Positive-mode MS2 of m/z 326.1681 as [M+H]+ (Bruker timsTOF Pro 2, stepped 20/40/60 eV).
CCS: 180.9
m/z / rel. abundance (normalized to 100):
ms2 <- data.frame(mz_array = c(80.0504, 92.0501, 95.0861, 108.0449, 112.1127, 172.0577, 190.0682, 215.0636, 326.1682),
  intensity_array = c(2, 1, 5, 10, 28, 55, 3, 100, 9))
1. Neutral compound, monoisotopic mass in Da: 325.1602
2. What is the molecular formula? C16H21F2N3O2
3. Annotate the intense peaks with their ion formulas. 215.0636 C9H9F2N2O2+; 172.0577 C8H8F2NO+; 112.1127 C7H14N+
4. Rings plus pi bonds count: 7
5. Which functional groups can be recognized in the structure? urea, pyridine, pyrrolidine
6. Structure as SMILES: O=C(NCc1cc(OCC(F)F)ccn1)N1CC2CCCC2C1
